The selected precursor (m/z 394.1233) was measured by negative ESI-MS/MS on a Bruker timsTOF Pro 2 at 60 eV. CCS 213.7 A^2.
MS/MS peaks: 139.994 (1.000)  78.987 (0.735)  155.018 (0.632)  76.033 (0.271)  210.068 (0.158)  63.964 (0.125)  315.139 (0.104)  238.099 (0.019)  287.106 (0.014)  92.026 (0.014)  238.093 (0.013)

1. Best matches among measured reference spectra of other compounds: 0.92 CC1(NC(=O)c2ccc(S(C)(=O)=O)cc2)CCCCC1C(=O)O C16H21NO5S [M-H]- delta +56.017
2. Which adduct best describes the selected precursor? [M-H]-
3. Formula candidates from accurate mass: C21H21N3O3S (+0.5 ppm), C14H27ClN5O2PS (-1.5 ppm), C19H26NO4PS (-3.6 ppm), C23H19F2NO3 (-6.9 ppm); 141 CHNOPSFCl formulas within 10 ppm
4. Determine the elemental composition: C21H21N3O3S
5. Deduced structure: CS(=O)(=O)c1ccc(C(=O)Nc2ccc(-c3cn4c(n3)CCCC4)cc2)cc1
